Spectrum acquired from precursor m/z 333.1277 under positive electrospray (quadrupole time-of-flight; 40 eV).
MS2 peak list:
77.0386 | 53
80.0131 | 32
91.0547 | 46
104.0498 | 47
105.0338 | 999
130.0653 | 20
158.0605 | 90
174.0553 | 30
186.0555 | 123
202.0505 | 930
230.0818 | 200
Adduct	[M+H]+
Neutral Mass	332.1195
Precursor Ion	C17H21N2O3S+
Fragments	230.0818 C13H12NO3+; 202.0505 C11H8NO3+; 186.0555 C11H8NO2+; 158.0605 C10H8NO+; 77.0386 C6H5+
Diagnostic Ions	77.0386 = phenyl
Formula	C17H20N2O3S
Rdbe	9
Groups	ester; tertiary amine; thioether; benzene ring
Smiles	CCOC(=O)c1nc(-c2ccccc2)oc1CN1CCSCC1
